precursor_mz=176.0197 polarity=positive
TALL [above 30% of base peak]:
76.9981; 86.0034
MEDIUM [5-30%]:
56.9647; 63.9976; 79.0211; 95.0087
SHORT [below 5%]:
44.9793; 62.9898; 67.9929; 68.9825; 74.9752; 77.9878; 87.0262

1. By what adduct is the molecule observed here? [M+H]+
2. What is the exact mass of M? 175.0126
3. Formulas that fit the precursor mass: C6H9NOS2 (-0.8 ppm), C5H5NO6 (+4.2 ppm)
4. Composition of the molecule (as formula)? C6H9NOS2
5. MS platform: Orbitrap ID-X
6. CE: 60% (normalized)
